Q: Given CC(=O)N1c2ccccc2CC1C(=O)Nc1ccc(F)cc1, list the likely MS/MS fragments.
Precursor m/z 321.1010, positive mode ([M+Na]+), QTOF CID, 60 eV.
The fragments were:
s [above 30% of base peak] at m/z 91.0543 / 146.0357.
m [5-30%] at m/z 77.0388 / 91.0296 / 118.0406 / 121.0648.
w [below 5%] at m/z 93.0700 / 120.0557 / 147.0304 / 163.0612.
